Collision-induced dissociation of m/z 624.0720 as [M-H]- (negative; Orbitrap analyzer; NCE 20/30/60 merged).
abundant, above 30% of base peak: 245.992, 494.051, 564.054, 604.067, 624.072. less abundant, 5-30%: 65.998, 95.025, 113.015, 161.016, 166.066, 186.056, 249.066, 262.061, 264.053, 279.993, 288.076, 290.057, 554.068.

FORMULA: C26H17ClF9N3O3
SMILES: O=C(CNC(=O)c1ccc(C2=NOC(c3cc(Cl)cc(C(F)(F)F)c3)(C(F)(F)F)C2)c2ccccc12)NCC(F)(F)F
NAME: Afoxolaner
